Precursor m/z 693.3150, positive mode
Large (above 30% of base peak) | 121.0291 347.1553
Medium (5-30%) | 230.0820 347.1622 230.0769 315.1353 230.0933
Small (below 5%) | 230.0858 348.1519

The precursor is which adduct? [2M+H]+. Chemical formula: C18H22N2O5. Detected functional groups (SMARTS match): ester, amide, methoxy, benzene ring. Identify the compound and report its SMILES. COC(=O)CCN(C)C(=O)c1ccc(OCc2c(C)noc2C)cc1. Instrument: Bruker timsTOF Pro 2. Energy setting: 40 eV. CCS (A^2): 252.0.
